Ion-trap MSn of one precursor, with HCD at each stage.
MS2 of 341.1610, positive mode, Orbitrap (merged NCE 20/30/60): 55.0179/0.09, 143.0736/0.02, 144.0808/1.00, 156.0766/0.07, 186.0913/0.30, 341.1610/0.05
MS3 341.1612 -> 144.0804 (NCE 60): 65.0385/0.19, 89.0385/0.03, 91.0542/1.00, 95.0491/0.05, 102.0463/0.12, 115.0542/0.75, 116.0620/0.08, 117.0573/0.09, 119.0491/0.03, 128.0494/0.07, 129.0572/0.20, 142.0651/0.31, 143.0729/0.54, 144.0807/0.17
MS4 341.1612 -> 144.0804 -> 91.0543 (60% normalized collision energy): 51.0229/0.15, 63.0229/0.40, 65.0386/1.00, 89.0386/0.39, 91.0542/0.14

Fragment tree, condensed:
C18H21N4O3+ -(C8H11N3O3)-> C10H10N+ -(C3H3N)-> C7H7+
ADDUCT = [M+H]+
FORMULA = C18H20N4O3
SMILES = Cc1ccc2[nH]cc(CCC(=O)N3CCN4C(=O)NC(=O)C4C3)c2c1
